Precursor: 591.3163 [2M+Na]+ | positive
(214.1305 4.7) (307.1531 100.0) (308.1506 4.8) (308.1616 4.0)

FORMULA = C16H20N4O
INSTRUMENT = Bruker timsTOF Pro 2
COLLISION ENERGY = stepped 20/40/60 eV
CCS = 230.0
